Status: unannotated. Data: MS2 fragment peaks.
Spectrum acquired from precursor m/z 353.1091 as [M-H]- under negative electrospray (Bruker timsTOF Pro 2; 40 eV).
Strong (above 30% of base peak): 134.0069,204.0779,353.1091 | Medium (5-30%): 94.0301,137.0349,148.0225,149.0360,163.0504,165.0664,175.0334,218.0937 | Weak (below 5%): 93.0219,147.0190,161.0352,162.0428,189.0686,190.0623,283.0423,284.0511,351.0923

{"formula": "C18H18N4O2S", "groups": "amide; tertiary amine; benzene ring; pyridine; piperazine; thiazole", "smiles": "O=C(c1cncc(O)c1)N1CCN(Cc2nc3ccccc3s2)CC1"}
